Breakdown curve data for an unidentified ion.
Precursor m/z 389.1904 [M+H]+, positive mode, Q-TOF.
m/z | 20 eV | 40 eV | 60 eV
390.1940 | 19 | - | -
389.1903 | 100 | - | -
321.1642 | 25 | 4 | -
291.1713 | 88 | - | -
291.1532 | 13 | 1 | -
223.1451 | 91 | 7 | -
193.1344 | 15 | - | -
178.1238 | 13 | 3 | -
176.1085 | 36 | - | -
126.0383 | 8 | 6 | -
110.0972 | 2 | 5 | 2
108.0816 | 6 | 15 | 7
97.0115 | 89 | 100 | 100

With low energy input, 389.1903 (C21H29N2O3S+) is the prominent product ion; with high energy input, 97.0115 (C5H5S+) is.
{"fragments": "321.1642 C17H25N2O2S+, 291.1713 C16H23N2O3+, 291.1532 C16H23N2OS+, 223.1451 C12H19N2O2+, 193.1344 C11H17N2O+, 178.1238 C11H16NO+, 176.1085 C11H14NO+, 108.0816 C7H10N+", "formula": "C21H28N2O3S", "smiles": "O=C(C1CC1)N1CCC2(CC1)CC2N(Cc1ccsc1)C(=O)C1CCCO1"}
